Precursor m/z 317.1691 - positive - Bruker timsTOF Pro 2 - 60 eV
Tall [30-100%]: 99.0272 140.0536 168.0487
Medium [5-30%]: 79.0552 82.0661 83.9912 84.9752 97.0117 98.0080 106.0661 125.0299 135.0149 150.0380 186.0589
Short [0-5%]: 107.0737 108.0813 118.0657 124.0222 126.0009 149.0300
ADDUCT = [M+H]+
FORMULA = C18H24N2OS
SMILES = CC(C)Cc1nc(C(=O)N(C)c2ccccc2C(C)C)cs1
